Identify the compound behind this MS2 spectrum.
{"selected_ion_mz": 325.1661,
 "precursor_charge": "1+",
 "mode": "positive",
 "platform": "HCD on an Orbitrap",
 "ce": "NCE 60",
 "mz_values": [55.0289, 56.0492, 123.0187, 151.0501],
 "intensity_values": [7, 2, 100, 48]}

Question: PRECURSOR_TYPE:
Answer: [M+H]+
Question: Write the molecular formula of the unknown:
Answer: C18H20N4O2
Question: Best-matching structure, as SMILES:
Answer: O=C(c1cnn2c1OCCC2)N1CCN(C2CC2)c2ccccc21
